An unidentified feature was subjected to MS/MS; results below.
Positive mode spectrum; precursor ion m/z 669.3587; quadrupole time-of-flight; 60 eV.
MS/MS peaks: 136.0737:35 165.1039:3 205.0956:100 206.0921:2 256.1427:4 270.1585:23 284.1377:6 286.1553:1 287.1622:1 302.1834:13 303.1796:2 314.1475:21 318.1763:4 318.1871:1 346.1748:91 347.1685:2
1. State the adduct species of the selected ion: [2M+Na]+
2. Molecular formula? C16H25N3O4
3. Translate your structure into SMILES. CCC(CC)n1ccc(C(=O)N2CCCC2(COC)C(=O)O)n1
